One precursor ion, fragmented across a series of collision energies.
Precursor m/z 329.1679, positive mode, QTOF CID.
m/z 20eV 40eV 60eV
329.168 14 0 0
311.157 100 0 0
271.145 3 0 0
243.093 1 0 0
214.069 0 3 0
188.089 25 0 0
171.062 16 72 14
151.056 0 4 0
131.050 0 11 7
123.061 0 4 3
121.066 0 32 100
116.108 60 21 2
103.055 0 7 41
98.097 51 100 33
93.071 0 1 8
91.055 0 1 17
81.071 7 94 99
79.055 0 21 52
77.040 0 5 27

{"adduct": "[M+H]+", "fragments": "311.157 C16H21F2N2O2+, 188.089 C9H12F2NO+, 171.062 C9H9F2O+, 131.050 C9H7O+, 116.108 C6H14NO+, 98.097 C6H12N+, 81.071 C6H9+", "formula": "C16H22F2N2O3", "name": "1-{2-[4-(difluoromethoxy)phenyl]ethyl}-3-{[(1S,2R)-2-hydroxycyclopentyl]methyl}urea", "smiles": "O=C(NCCc1ccc(OC(F)F)cc1)NCC1CCCC1O"}
